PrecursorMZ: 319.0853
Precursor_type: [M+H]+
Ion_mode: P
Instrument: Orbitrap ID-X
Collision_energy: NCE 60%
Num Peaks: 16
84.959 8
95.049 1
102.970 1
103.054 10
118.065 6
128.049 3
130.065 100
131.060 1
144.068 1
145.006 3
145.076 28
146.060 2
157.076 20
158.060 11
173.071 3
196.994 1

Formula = C14H14N4O3S
Smiles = Cn1cc(S(=O)(=O)NCc2cccnc2-c2ccco2)cn1
